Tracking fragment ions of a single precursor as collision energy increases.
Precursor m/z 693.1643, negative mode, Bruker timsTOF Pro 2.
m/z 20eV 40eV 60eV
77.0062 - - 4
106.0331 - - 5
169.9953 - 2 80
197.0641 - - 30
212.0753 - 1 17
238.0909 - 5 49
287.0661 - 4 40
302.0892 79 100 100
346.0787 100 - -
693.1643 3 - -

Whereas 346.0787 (C14H20NO5S2-) is the most intense fragment under gentle conditions, 302.0892 (C13H20NO3S2-) prevails under harsh ones.
{"adduct": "[2M-H]-", "fragments": "346.0787 C14H20NO5S2-, 302.0892 C13H20NO3S2-, 238.0909 C12H16NO2S-, 212.0753 C10H14NO2S-, 197.0641 C10H13O2S-, 169.9953 C3H8NO3S2-", "formula": "C14H21NO5S2", "smiles": "Cc1cc(C)c(S(=O)(=O)NCCS(C)=O)c(C)c1CC(=O)O"}
